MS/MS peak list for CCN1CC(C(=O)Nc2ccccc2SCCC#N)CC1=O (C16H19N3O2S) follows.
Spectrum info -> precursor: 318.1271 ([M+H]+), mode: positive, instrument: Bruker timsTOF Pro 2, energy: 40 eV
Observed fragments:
m/z:
84.0447 84.0816 93.0579 112.0402 112.0765 126.0382 140.0728 162.0371 179.0641 190.0325 208.0444
Abund:
100 3 6 4 88 7 3 7 5 5 4
ann:
[C4H6NO+] [C5H10N+] [C6H7N+] [C5H6NO2+] [C6H10NO+] [C6H8NS+] - [C9H8NS+] [C9H11N2S+] [C10H8NOS+] [C10H10NO2S+]
CCS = 167.8
